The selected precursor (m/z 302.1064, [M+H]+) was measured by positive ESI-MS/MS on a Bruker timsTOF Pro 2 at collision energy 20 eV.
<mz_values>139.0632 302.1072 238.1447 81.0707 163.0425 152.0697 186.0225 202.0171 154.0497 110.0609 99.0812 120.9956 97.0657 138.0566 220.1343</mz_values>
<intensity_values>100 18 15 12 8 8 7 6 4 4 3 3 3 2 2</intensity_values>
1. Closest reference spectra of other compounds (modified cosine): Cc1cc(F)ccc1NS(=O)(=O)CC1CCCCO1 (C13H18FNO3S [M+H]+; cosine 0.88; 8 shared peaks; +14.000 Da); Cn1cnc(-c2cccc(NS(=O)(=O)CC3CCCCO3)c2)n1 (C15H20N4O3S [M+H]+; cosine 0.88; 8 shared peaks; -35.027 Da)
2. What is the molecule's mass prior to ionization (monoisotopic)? 301.0984
3. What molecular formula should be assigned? C13H19NO5S
4. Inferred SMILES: COc1cc(O)cc(NS(=O)(=O)CC2CCCCO2)c1
5. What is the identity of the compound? N-(3-hydroxy-5-methoxyphenyl)-1-(oxan-2-yl)methanesulfonamide
